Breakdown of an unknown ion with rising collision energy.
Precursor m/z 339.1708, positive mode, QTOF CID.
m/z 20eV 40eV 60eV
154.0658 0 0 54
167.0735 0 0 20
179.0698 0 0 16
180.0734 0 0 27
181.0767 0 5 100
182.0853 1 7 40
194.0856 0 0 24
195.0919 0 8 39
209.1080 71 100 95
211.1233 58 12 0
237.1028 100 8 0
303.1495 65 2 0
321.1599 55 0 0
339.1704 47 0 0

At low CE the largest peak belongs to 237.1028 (C15H13N2O+); by high CE, 181.0767 (C12H9N2+) is largest.
Question: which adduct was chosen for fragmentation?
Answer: [M+H]+
Question: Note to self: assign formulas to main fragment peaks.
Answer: 321.1599 C20H21N2O2+, 303.1495 C20H19N2O+, 237.1028 C15H13N2O+, 211.1233 C14H15N2+, 209.1080 C14H13N2+, 195.0919 C13H11N2+, 194.0856 C13H10N2+, 182.0853 C12H10N2+
Question: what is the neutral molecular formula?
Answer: C20H22N2O3
Question: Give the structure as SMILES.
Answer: CCn1c2ccccc2c2cc(NC(=O)C(O)C3(O)CCC3)ccc21
